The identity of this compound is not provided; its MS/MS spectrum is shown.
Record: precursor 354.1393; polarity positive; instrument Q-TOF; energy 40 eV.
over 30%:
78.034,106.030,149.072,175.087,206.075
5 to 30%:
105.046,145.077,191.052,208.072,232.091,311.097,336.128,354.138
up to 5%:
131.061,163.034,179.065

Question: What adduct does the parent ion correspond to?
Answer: [M+H]+
Question: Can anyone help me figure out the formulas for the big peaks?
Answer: 206.075 C10H12N3S+; 175.087 C10H11N2O+; 149.072 C8H9N2O+; 106.030 C6H4NO+; 78.034 C5H4N+
Question: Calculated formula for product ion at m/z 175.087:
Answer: C10H11N2O+
Question: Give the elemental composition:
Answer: C18H19N5OS
Question: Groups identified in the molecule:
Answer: amide; pyridine; piperazine; thiophene; pyrimidine
Question: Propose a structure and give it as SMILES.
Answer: CCc1cc2c(N3CCN(C(=O)c4ccccn4)CC3)ncnc2s1
